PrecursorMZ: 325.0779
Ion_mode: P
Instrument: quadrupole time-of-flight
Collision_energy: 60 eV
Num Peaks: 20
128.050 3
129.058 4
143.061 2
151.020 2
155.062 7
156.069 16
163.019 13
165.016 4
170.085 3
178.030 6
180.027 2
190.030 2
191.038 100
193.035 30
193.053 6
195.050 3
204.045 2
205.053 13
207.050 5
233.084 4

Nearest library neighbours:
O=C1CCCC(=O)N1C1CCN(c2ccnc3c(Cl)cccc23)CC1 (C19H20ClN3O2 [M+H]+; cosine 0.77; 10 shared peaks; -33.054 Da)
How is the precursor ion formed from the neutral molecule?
[M+H]+
Neutral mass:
324.0699
Candidate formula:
C15H17ClN2O2S
Key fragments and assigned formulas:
233.084 C13H14ClN2+; 205.053 C11H10ClN2+; 193.053 C10H10ClN2+; 191.038 C10H8ClN2+; 156.069 C10H8N2+; 129.058 C9H7N+
List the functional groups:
sulfone; benzene ring; pyridine; aryl chloride
Propose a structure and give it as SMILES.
CN(CC1CCS(=O)(=O)C1)c1ccnc2ccc(Cl)cc12
Known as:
3-{[(6-chloroquinolin-4-yl)(methyl)amino]methyl}-1lambda6-thiolane-1,1-dione
